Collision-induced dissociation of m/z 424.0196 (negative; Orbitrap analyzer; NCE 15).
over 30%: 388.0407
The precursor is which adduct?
[M+Cl]-
Give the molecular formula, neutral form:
C19H14Cl2FN3O
What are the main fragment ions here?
388.0407 C19H13Cl2FN3O-
Assigned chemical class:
Alkaloids and derivatives / Harmala alkaloids
Give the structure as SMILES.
CC1Cc2c([nH]c3cc(Cl)c(F)cc23)C2(N1)C(=O)Nc1ccc(Cl)cc12
State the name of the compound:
Cipargamin
